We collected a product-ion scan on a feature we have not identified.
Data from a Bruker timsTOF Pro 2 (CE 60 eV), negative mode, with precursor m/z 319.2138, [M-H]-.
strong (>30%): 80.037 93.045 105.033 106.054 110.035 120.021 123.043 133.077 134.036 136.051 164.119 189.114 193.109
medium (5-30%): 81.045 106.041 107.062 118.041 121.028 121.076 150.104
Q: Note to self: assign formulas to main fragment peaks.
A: 189.114 C10H13N4-; 164.119 C9H14N3-; 136.051 C6H6N3O-; 120.021 C5H2N3O-; 93.045 C5H5N2-
Q: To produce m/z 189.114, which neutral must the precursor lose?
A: C7H14O2
Q: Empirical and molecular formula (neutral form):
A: C17H28N4O2
Q: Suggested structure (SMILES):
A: CC1CCC(O)(CN2CCCCC2c2[nH]ncc2C(N)=O)CC1
